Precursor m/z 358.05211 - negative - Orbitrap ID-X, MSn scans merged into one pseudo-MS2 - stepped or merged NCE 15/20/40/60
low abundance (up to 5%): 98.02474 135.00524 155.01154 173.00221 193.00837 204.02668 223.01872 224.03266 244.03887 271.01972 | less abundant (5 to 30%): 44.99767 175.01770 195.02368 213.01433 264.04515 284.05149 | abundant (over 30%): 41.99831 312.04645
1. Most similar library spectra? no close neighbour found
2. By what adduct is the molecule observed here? [M+HCOO]-
3. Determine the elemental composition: C12H9F6NO2
4. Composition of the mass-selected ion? C13H10F6NO4-
5. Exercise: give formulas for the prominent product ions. 312.04645 C12H8F6NO2-, 284.05149 C11H8F6NO-, 213.01433 C8H3F6-, 44.99767 CHO2-, 41.99831 CNO-
6. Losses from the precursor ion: CH2O2 (formic acid from the adduct) to 312.04645
7. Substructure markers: 41.99831 = cyanate
8. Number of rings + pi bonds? 6
9. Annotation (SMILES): C(F)(F)(F)c1cc(C2OC(=O)NC2C)cc(C(F)(F)F)c1
